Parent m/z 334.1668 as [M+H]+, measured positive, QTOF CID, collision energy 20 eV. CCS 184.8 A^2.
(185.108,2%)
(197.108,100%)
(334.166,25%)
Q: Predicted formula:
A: C19H19N5O
Q: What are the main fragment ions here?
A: 197.108 C13H13N2+
Q: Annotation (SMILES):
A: Cc1cc(C(=O)NCc2nn(-c3ccccc3)c3c2CCC3)ncn1
